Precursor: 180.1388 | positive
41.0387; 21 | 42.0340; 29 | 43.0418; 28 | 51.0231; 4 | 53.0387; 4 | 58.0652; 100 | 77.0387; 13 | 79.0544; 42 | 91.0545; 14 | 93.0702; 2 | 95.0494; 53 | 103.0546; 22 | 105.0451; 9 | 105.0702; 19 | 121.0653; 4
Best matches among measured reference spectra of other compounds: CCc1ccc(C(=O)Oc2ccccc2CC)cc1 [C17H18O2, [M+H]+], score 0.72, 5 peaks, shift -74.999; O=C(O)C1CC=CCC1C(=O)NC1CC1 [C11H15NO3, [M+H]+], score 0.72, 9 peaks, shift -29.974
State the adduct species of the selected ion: [M+H]+
Formula: C11H17NO
Formula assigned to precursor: C11H18NO+
Based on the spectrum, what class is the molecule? Benzenoids > Phenol ethers
Structure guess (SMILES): C(Oc1c(C)cccc1C)C(C)N
What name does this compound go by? Mexiletine
Which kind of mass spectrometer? Orbitrap ID-X
CE: NCE 60
